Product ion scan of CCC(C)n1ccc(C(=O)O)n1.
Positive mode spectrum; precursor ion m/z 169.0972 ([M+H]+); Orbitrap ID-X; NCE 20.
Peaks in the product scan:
- 57.070;22.4
- 95.024;78.6
- 109.015;2.6
- 113.034;40.2
- 123.092;2.8
- 127.050;2.1
- 151.087;25.1
- 169.097;100.0
